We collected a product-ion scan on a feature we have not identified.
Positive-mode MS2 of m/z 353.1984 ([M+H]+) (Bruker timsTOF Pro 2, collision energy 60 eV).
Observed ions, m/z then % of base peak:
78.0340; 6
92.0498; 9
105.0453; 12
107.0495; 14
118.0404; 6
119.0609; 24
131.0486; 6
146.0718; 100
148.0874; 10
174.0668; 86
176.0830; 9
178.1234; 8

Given [M+H]+, one obtains M = 353.1984 - 1.0073 = 352.1911 Da.
Exam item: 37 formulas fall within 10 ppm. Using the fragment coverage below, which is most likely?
C17H25FN4O3 +0.2 ppm, 100%
C20H24N4O2 +3.4 ppm, 100%
C15H25ClN8 +5.8 ppm, 66%
C17H28N4O2S -6.2 ppm, 100%
C13H21FN10O +7.8 ppm, 100%
Tie-break: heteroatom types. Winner C20H24N4O2 (+3.4 ppm, RDBE 11); runner-up C17H25FN4O3 needs more element kinds.
Assign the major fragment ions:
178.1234 C11H16NO+, loss of C9H9N3O
176.0830 C9H10N3O+, loss of C11H15NO
174.0668 C9H8N3O+, loss of C11H17NO
148.0874 C8H10N3+, loss of C12H15NO2
146.0718 C8H8N3+, loss of C12H17NO2
131.0486 C9H7O+, loss of C11H18N4O
107.0495 C7H7O+, loss of C13H18N4O
92.0498 C6H6N+, loss of C14H19N3O2
78.0340 C5H4N+, loss of C15H21N3O2
Compound: Cc1ccc(C2CC(C)CCN2C(=O)c2cnc3c(c2)c(C)nn3C)o1; Formula: C20H24N4O2
Note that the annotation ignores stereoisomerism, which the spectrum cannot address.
